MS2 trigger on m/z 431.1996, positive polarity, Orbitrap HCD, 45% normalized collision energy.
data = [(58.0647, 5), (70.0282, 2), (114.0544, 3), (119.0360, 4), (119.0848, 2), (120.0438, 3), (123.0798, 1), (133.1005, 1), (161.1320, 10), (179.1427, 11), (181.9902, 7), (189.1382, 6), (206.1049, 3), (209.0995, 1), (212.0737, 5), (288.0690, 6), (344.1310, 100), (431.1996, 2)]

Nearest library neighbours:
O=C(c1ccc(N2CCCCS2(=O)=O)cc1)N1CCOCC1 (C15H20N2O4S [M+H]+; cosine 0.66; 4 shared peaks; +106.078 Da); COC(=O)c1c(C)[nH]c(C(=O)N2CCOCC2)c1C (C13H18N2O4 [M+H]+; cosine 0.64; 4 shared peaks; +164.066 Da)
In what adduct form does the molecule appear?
[M+H]+
Theoretical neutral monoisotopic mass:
430.1926
Q: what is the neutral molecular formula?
C23H30N2O4S
Main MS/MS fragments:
344.1310 C19H22NO3S+, 181.9902 C7H4NO3S+, 161.1320 C12H17+
Structure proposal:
Cc1cc(C(C)(C)C)cc(S(=O)(=O)Nc2ccc(C(=O)N3CCOCC3)cc2)c1C
Common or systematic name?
5-tert-butyl-2,3-dimethyl-N-[4-(4-morpholinylcarbonyl)phenyl]benzenesulfonamide
